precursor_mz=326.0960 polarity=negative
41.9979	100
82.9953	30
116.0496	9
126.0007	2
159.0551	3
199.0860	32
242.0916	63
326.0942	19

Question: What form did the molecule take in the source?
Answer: [M-H]-
Question: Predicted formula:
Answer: C17H17N3O2S
Question: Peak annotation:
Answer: 242.0916 C13H12N3O2-, 199.0860 C12H11N2O-, 116.0496 C8H6N-, 82.9953 C4H3S-, 41.9979 CNO-
Question: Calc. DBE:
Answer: 11
Question: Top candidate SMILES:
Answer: O=C(NCCCNC(=O)c1cccs1)c1cc2ccccc2[nH]1
Question: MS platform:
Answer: Orbitrap ID-X
Question: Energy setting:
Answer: NCE 30%
